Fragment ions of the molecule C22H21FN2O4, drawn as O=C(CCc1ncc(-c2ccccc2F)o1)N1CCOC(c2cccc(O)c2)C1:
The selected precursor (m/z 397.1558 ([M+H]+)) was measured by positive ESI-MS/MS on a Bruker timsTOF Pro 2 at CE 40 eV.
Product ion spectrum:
# Low (0-5%)
135.0617	180.1028	216.1028
# Mid (5-30%)
121.0455	190.0672 [C11H9FNO+]
# High (30-100%)
176.0515 [C10H7FNO+]	218.0621 [C12H9FNO2+]
CCS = 198.6
